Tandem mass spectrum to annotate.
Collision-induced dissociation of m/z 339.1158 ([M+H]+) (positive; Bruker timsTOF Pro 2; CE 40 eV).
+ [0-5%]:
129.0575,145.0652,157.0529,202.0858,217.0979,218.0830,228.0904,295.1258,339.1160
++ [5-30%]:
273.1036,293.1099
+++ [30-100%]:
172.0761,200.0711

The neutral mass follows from [M+H]+ as 339.1158 - 1.0073 = 338.1085 Da.
Formula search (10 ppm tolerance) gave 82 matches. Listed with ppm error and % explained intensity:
C9H16F2N8O2S +0.1 ppm, 100%
C19H18N2O2S -1.1 ppm, 100%
C10H20FN6O2PS -1.4 ppm, 100%
C16H16F2N2O4 +2.1 ppm, 100%
C16H19FN2O3S -4.5 ppm, 100%
On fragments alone C16H16F2N2O4 and C19H18N2O2S are a draw. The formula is C16H16F2N2O4 (+2.1 ppm, RDBE 9).
Here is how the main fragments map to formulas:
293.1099 C15H15F2N2O2+, loss of formic acid (or H2O + CO) (CH2O2)
273.1036 C15H14FN2O2+, loss of CH3FO2
200.0711 C12H10NO2+, loss of C4H7F2NO2
172.0761 C11H10NO+, loss of C5H7F2NO3
Fragment-to-structure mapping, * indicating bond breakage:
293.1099 *C(CC(F)F)NC(=O)c1cc2ccc(OC)cc2nc1C
200.0711 *C(=O)c1cc2ccc(OC)cc2nc1C
172.0761 *c1cc2ccc(OC)cc2nc1C
The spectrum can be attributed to 4,4-difluoro-2-[(7-methoxy-2-methylquinolin-3-yl)formamido]butanoic acid, C16H16F2N2O4, O(C)c1ccc2cc(C(=O)NC(CC(F)F)C(=O)O)c(C)nc2c1.
Remember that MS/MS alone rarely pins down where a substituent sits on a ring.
